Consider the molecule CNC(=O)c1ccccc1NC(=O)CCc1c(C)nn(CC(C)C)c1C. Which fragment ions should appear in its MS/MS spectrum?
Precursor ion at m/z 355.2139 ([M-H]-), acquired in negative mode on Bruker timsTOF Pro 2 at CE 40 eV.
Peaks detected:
mass;I(rel);assignment
92.0500;80;C6H6N-
149.0720;100;C8H9N2O-
173.0718;28;C10H9N2O-
337.2057;2;C20H25N4O-
CCS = 195.1
